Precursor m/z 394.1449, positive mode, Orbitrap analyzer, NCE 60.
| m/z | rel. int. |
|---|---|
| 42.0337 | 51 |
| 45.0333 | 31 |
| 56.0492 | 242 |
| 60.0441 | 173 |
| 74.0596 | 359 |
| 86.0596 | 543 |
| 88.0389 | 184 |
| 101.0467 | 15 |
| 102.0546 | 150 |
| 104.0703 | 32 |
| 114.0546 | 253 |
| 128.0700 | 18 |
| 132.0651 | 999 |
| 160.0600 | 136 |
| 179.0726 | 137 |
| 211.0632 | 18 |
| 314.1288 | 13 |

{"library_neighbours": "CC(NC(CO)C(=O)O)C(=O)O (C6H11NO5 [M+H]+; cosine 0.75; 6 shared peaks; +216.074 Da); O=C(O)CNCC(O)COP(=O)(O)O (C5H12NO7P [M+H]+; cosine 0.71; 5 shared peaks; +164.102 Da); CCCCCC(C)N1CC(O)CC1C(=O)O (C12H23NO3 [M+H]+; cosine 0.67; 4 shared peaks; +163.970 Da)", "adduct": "[M+H]+", "neutral_mass": "393.1383", "candidate_formulas": "C17H28ClNO5S (-0.1 ppm), C14H23N3O10 (-1.8 ppm), C12H29Cl2N5O3S (+2.1 ppm), C17H24N5O2PS (-3.1 ppm); 62 CHNOPSFCl formulas within 5 ppm", "formula": "C14H23N3O10", "fragments": "132.0651 C5H10NO3+; 114.0546 C5H8NO2+; 86.0596 C4H8NO+; 74.0596 C3H8NO+; 56.0492 C3H6N+", "smiles": "O=C(O)CN(CCN(CC(=O)O)CC(=O)O)CCN(CC(=O)O)CC(=O)O", "name": "Pentetic acid"}
